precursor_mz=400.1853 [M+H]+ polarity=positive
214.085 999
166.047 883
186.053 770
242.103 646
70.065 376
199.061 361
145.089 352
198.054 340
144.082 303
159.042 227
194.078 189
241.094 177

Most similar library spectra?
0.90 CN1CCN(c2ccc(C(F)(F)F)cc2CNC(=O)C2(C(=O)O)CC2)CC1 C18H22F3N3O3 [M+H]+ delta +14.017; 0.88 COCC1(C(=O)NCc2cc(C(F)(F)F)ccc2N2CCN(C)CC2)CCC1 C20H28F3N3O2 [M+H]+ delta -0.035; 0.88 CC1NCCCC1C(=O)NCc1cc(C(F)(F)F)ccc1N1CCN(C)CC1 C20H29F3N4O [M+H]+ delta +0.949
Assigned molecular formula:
C19H24F3N3O3
Identify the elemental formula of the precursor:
C19H25F3N3O3+
Assign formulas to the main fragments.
214.085 C11H11F3N+, 186.053 C9H7F3N+, 70.065 C4H8N+
Report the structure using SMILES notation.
CN1CCN(c2ccc(C(F)(F)F)cc2CNC(=O)C2(C(=O)O)CCC2)CC1
Instrument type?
Bruker timsTOF Pro 2
CE:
60 eV
CCS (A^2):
187.6
